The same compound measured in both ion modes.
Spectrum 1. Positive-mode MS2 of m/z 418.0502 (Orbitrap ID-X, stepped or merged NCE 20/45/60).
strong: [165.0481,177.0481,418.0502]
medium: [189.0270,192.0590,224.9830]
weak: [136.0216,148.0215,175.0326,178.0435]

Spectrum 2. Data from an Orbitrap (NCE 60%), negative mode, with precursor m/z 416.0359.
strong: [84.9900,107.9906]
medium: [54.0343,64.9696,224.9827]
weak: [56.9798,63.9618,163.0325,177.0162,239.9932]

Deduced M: 417.0429 from 418.0502 as [M+H]+, 417.0432 from 416.0359 as [M-H]-.
Which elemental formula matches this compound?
C16H14F3N3O3S2
Which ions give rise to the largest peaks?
from the [M-H]- precursor, 64.9696 HO2S-, 63.9618 O2S-
Q: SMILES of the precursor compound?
Cn1nc(-c2cccs2)cc1CNS(=O)(=O)c1ccc(OC(F)(F)F)cc1
